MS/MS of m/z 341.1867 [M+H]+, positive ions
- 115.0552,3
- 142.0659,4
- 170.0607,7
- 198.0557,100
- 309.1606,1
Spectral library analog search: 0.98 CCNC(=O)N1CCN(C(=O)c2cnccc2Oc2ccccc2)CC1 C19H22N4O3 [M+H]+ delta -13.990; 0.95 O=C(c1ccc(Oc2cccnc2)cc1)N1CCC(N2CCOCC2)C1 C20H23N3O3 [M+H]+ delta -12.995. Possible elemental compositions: C20H24N2O3 (+2.1 ppm), C15H25ClN6O (+4.7 ppm), C11H29N6O2PS (-4.7 ppm); 41 CHNOPSFCl formulas within 10 ppm. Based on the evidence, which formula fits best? C20H24N2O3. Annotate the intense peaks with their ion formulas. 198.0557 C12H8NO2+, 170.0607 C11H8NO+, 142.0659 C10H8N+. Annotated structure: COCC1CCCCN(C(=O)c2ncccc2Oc2ccccc2)C1. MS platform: Bruker timsTOF Pro 2. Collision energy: 40 eV. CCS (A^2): 178.9.
